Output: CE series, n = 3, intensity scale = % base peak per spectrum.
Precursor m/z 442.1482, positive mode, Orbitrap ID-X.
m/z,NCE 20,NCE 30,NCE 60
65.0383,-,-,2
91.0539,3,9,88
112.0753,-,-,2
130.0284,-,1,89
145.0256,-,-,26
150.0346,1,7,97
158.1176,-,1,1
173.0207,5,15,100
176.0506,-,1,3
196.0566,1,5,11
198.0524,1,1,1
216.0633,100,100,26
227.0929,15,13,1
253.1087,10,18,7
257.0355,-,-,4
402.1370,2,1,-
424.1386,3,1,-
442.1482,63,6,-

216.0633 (C10H9F3NO+) dominates at low energy and 173.0207 (C8H4F3O+) at high energy.
- Selected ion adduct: [M+H]+
- What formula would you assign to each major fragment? 253.1087 C14H13N4O+; 227.0929 C12H11N4O+; 216.0633 C10H9F3NO+; 196.0566 C10H8F2NO+; 173.0207 C8H4F3O+; 150.0346 C8H5FNO+; 145.0256 C7H4F3+; 130.0284 C8H4NO+
- Provide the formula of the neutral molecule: C22H18F3N5O2
- 2D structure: O=C(NCCn1ncc2c(=O)n(Cc3ccccc3)cnc21)c1ccccc1C(F)(F)F
